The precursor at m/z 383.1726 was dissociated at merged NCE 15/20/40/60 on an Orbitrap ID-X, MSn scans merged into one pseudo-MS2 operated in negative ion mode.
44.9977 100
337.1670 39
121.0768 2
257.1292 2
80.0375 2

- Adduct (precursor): [M+HCOO]-
- Neutral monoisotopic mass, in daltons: 338.1743
- Formulas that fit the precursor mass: C19H22N4O2 (+0.4 ppm), C15H27FO7 (+0.9 ppm), C17H27N2O3P (-4.5 ppm); 20 CHNOPSFCl formulas within 5 ppm
- Elemental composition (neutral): C19H22N4O2
- NEUTRAL_LOSSES: CH2O2 (formic acid from the adduct) to 337.1670
- Best-matching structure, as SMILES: O=C(NCc1ccc(N2CCCC2=O)cc1)C1CCn2cncc2C1
